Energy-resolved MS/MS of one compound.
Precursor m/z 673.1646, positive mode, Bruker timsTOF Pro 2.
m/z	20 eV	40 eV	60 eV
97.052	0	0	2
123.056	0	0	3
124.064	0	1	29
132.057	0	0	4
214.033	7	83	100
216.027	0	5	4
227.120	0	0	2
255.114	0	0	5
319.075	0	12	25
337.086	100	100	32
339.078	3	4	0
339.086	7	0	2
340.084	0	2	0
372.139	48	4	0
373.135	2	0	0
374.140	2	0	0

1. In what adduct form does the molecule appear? [2M+H]+
2. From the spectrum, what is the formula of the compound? C15H16N2O5S
3. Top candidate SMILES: Cc1cc(C)c(S(=O)(=O)Nc2ccc(=O)n(C)c2)cc1C(=O)O
